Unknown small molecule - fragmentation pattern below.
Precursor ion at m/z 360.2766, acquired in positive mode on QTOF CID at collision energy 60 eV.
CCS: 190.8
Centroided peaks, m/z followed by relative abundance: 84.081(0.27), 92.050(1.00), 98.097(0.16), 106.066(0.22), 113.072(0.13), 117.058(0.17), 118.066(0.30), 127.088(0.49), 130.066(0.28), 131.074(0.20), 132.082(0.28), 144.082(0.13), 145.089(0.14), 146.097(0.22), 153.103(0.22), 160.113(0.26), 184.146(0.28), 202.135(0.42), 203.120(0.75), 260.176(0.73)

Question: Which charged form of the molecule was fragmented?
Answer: [M+H]+
Question: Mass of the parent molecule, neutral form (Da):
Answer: 359.2685
Question: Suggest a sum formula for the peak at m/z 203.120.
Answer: C12H15N2O+
Question: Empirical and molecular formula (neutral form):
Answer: C20H33N5O
Question: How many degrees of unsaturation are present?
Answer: 7
Question: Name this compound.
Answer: N-[1-(4-methylpiperazin-1-yl)propan-2-yl]-4-[(pyridin-3-yl)methyl]piperidine-1-carboxamide
Question: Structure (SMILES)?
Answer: CC(CN1CCN(C)CC1)NC(=O)N1CCC(Cc2cccnc2)CC1
